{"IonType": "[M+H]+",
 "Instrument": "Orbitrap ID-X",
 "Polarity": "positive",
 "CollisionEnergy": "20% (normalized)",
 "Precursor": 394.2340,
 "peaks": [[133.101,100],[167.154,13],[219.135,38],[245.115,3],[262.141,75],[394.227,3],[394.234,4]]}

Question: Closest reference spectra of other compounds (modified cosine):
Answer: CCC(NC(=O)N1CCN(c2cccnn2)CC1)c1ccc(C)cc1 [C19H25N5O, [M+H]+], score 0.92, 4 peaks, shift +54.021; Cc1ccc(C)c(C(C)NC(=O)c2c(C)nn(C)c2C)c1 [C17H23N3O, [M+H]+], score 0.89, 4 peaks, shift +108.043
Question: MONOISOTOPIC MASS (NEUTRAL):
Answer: 393.2277
Question: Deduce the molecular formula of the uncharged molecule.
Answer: C21H27N7O
Question: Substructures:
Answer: urea, benzene ring, piperazine, pyrazole, pyrimidine
Question: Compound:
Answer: N-[1-(3,5-dimethylphenyl)ethyl]-4-{1-methyl-1H-pyrazolo[3,4-d]pyrimidin-4-yl}piperazine-1-carboxamide
Question: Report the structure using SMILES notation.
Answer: Cc1cc(C)cc(C(C)NC(=O)N2CCN(c3ncnc4c3cnn4C)CC2)c1
